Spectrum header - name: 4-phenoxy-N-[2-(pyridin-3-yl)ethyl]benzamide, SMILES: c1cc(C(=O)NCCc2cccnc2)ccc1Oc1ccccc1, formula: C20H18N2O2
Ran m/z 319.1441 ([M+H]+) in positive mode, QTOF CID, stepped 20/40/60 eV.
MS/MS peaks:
- below 5%: 197.061 [C13H9O2+] 79.054 [C6H7+] 141.070 [C11H9+]
- 5-30%: 78.035 [C5H4N+] 77.039 [C6H5+]
- above 30% of base peak: 106.065 [C7H8N+] 319.145 [C20H19N2O2+]
Collision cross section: 185.9
